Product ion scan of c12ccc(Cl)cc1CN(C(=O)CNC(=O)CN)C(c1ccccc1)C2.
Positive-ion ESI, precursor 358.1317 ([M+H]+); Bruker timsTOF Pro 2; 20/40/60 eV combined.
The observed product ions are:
| m/z | intensidade | atribuição |
| :--- | :--- | :--- |
| 87.056 | 8.1 | C3H7N2O+ |
| 91.055 | 4.9 | C7H7+ |
| 115.053 | 22.0 | C9H7+ |
| 125.016 | 4.3 | C7H6Cl+ |
| 149.016 | 37.1 | C9H6Cl+ |
| 191.086 | 36.8 | C15H11+ |
| 192.094 | 100.0 | C15H12+ |
| 212.039 | 4.9 | C14H9Cl+ |
| 227.063 | 98.4 | C15H12Cl+ |
| 244.089 | 68.4 | C15H15ClN+ |
| 301.110 | 17.8 | C17H18ClN2O+ |
| 358.132 | 4.1 | C19H21ClN3O2+ |
